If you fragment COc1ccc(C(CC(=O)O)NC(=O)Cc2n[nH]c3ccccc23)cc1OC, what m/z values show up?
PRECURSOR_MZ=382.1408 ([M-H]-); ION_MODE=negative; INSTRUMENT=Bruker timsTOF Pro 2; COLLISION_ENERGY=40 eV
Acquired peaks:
strong (30-100%)	103.056 [C8H7-] 131.062 [C8H7N2-] 224.093 [C11H14NO4-]
medium (5-30%)	129.045 [C8H5N2-] 148.053 157.040 [C9H5N2O-] 174.067 [C9H8N3O-]
weak (0-5%)	101.039 [C8H5-] 133.066 [C9H9O-] 207.067 [C11H11O4-]
